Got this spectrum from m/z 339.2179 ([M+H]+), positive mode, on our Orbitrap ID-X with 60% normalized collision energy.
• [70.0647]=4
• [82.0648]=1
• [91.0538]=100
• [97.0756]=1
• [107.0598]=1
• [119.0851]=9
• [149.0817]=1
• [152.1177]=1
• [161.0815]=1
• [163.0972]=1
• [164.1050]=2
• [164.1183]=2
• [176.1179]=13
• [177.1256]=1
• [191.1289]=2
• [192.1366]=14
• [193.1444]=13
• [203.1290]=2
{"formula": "C20H26N4O", "precursor_ion": "C20H27N4O+", "fragments": "193.1444 C10H17N4+, 192.1366 C10H16N4+, 176.1179 C10H14N3+, 119.0851 C9H11+, 91.0538 C7H7+, 70.0647 C4H8N+", "diagnostic_ions": "91.0538 = benzyl/tropylium; 70.0647 = pyrrolinium (proline/pyrrolidine immonium)", "groups": "amide, benzene ring, pyrrolidine, pyrimidine", "smiles": "CCC(C(=O)NCc1cc(C)nc(N2CCCC2)n1)c1ccccc1"}
